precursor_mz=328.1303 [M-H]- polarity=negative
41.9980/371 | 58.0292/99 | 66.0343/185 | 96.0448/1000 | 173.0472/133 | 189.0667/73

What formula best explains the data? C17H19N3O4. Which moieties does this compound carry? lactam; methoxy; urea; benzene ring; furan. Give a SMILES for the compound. COc1cccc(N2CC(NC(=O)NCc3ccco3)CC2=O)c1. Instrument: Orbitrap ID-X. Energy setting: NCE 60%.
